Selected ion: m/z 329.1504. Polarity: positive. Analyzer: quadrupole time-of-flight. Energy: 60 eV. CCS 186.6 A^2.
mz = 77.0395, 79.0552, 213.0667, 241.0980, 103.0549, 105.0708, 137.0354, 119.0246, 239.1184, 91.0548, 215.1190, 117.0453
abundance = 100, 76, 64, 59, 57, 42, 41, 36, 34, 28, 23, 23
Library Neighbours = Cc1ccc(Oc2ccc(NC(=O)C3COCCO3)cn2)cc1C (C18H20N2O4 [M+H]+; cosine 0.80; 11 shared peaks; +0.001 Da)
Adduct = [M+H]+
Formula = C18H20N2O4
Smiles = CCc1cccc(Oc2ccc(NC(=O)C3COCCO3)cn2)c1
